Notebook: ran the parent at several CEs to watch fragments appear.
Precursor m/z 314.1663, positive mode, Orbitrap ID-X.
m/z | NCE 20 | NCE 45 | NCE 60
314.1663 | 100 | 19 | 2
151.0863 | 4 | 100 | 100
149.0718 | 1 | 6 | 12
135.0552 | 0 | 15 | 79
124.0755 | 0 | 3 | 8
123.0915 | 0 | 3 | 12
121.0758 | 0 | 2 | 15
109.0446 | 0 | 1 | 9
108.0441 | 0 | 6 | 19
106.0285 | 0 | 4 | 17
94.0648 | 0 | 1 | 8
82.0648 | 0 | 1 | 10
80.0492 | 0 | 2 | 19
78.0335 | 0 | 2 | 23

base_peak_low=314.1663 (C18H21FN3O+); base_peak_high=151.0863 (C8H11N2O+)
What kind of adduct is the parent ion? [M+H]+. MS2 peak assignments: 151.0863 C8H11N2O+; 135.0552 C7H7N2O+; 123.0915 C7H11N2+; 121.0758 C7H9N2+; 108.0441 C6H6NO+; 106.0285 C6H4NO+; 80.0492 C5H6N+; 78.0335 C5H4N+. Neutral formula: C18H20FN3O. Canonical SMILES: c1(N(C)C)ccc(C(=O)N2CCC(c3ccccc3F)C2)cn1.
